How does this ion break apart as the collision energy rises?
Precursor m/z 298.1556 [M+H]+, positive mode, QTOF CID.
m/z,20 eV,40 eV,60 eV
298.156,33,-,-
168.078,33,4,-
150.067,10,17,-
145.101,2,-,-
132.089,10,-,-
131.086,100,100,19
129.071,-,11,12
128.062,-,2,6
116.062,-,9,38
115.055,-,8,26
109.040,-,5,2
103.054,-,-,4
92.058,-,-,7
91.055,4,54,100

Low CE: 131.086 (C10H11+) most intense. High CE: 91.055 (C7H7+) most intense.
fragments: 168.078 C7H10N3O2+, 150.067 C7H8N3O+, 131.086 C10H11+, 129.071 C10H9+, 116.062 C9H8+, 115.055 C9H7+, 91.055 C7H7+
formula: C17H19N3O2
smiles: C1Cc2ccccc2C1CN(C)C(=O)c1ccnc(OC)n1
name: N-[(2,3-dihydro-1H-inden-1-yl)methyl]-2-methoxy-N-methylpyrimidine-4-carboxamide
